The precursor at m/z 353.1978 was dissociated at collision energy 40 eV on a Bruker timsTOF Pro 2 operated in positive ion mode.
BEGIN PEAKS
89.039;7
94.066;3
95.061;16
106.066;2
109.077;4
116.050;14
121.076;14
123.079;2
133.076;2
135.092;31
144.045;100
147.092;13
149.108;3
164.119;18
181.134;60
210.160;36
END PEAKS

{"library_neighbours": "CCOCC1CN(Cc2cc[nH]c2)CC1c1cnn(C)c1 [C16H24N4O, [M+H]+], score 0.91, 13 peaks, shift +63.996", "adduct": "[M+H]+", "candidate_formulas": "C13H24N10S (-0.3 ppm), C11H26FN8O2P (+1.4 ppm), C20H24N4O2 (+1.7 ppm), C12H25F5N4O2 (+2.1 ppm), C12H29ClN8S (-5.4 ppm); 42 CHNOPSFCl formulas within 10 ppm", "formula": "C20H24N4O2", "fragments": "210.160 C11H20N3O+, 181.134 C10H17N2O+, 144.045 C9H6NO+", "smiles": "CCOCC1CN(C(=O)c2cc3ccccc3[nH]2)CC1c1cnn(C)c1"}
